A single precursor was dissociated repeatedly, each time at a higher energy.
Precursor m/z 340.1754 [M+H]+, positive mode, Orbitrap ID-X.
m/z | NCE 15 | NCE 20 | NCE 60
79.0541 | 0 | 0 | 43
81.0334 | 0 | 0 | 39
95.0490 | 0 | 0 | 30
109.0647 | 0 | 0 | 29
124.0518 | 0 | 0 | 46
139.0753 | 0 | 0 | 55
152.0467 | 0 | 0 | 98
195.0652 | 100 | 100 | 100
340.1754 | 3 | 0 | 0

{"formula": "C17H25NO6", "smiles": "COC(=O)C(CC(C)C)NC(=O)c1cc(OC)c(OC)c(OC)c1"}
